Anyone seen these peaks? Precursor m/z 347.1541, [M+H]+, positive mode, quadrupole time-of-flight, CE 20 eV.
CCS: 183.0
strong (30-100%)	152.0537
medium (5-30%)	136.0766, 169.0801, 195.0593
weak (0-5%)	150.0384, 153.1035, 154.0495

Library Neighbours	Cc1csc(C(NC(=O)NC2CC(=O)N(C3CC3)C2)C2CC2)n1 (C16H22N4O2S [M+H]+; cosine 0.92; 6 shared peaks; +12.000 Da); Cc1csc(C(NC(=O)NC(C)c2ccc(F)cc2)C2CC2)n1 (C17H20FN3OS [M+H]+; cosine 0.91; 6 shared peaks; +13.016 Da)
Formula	C17H22N4O2S
Groups	methoxy, urea, pyridine, thiazole
Smiles	COc1nc(C)ccc1CNC(=O)NC(c1ncc(C)s1)C1CC1
Name	3-[cyclopropyl(5-methyl-1,3-thiazol-2-yl)methyl]-1-[(2-methoxy-6-methylpyridin-3-yl)methyl]urea
